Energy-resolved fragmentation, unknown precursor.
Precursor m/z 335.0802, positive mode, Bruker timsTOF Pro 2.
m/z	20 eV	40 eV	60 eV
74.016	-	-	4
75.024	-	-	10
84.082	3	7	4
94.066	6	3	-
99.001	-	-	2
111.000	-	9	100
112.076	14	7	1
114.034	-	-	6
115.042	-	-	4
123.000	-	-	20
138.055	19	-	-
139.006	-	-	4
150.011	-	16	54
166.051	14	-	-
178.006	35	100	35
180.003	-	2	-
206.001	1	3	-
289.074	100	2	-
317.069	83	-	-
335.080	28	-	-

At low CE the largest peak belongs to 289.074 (C15H14ClN2O2+); by high CE, 111.000 (C6H4Cl+) is largest.
1. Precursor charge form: [M+H]+
2. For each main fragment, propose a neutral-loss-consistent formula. 317.069 C16H14ClN2O3+; 289.074 C15H14ClN2O2+; 178.006 C9H5ClNO+; 150.011 C8H5ClN+; 138.055 C7H8NO2+; 112.076 C6H10NO+; 111.000 C6H4Cl+
3. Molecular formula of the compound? C16H15ClN2O4
4. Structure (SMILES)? O=C(O)C1CCCN(C(=O)c2cc(-c3cccc(Cl)c3)no2)C1
